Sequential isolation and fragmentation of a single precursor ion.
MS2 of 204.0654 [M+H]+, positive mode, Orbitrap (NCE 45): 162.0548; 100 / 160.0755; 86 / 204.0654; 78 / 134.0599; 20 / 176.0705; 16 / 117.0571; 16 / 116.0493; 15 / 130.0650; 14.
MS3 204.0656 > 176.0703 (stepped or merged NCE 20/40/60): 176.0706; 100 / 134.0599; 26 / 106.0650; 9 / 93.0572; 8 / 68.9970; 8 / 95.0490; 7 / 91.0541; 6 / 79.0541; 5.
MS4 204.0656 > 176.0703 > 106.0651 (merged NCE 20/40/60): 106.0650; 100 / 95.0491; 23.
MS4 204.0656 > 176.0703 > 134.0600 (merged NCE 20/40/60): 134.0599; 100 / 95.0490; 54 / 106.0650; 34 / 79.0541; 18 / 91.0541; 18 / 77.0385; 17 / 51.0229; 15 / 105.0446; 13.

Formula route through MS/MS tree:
C11H10NO3+ -(CO)-> C10H10NO2+ -(C2H2O)-> C8H8NO+
1. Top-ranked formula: C11H9NO3
2. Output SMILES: Cn1c(C(=O)O)cc(=O)c2ccccc21
